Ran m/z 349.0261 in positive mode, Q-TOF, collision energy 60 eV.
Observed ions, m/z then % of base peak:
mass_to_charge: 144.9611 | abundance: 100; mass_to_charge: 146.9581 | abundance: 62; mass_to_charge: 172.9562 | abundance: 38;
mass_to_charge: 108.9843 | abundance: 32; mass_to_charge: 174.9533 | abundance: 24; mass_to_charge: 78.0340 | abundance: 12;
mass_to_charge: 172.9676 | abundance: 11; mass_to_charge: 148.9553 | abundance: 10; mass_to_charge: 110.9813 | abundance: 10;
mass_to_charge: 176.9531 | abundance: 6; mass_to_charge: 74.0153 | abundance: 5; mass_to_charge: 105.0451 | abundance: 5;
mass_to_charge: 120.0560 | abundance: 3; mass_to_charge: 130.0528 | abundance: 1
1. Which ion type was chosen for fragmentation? [M+H]+
2. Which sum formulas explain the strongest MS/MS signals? 172.9562 C7H3Cl2O+; 144.9611 C6H3Cl2+; 108.9843 C6H2Cl+
3. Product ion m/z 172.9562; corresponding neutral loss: C8H8N4O
4. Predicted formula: C15H10Cl2N4O2
5. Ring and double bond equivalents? 12
6. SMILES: O=C(NCc1nc(-c2ccccn2)no1)c1ccc(Cl)c(Cl)c1
